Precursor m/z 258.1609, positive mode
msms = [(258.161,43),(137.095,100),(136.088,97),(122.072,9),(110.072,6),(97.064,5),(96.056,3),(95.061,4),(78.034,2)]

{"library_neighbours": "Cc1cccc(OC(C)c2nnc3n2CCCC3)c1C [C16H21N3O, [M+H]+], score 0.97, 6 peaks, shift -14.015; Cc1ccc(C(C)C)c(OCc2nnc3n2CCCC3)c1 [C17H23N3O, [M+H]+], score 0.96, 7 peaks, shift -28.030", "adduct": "[M+H]+", "formula": "C15H19N3O", "rdbe": "8", "groups": "benzene ring", "smiles": "CCc1ccccc1OCc1nnc2n1CCCC2", "instrument": "Bruker timsTOF Pro 2", "collision_energy": "20/40/60 eV combined", "ccs": "162.4"}
